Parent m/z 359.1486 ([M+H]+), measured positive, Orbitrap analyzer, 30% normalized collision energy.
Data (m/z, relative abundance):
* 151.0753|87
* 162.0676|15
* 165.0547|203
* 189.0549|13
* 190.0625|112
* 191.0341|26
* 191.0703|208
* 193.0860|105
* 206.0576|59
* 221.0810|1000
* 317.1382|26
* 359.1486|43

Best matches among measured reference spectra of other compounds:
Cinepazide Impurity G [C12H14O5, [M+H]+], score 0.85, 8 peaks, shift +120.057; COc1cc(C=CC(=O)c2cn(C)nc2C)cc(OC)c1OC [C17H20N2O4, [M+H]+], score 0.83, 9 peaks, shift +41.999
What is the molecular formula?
C20H22O6
Can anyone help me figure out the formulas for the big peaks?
221.0810 C12H13O4+; 193.0860 C11H13O3+; 191.0703 C11H11O3+; 190.0625 C11H10O3+; 165.0547 C9H9O3+
Compound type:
Linear 1,3-diarylpropanoids / Chalcones and dihydrochalcones
Structure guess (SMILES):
c1(C(=O)C=Cc2cc(OC)c(OC)c(OC)c2)ccc(OC)c(OC)c1
Compound:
MD2-IN-1
